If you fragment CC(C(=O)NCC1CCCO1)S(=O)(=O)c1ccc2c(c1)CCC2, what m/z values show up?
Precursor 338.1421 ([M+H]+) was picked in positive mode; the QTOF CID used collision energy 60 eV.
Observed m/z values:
+++, > 30 %: 91.055 [C7H7+], 115.055 [C9H7+], 117.070 [C9H9+] | ++, 5–30 %: 84.057 [C5H8O+], 85.065 [C5H9O+], 113.992, 145.072, 145.102
Collision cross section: 180.8
